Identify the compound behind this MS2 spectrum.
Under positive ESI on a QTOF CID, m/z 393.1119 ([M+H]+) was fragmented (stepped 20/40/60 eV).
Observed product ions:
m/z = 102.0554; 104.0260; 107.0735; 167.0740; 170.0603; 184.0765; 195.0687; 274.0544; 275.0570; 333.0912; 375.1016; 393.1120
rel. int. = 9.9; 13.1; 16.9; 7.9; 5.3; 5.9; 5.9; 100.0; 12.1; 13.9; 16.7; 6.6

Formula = C18H20N2O6S
Groups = ester, amide, alcohol, methoxy, aniline nitrogen, sulfonamide, benzene ring
Smiles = COC(=O)C(CO)NC(=O)c1cccc(S(=O)(=O)Nc2cccc(C)c2)c1
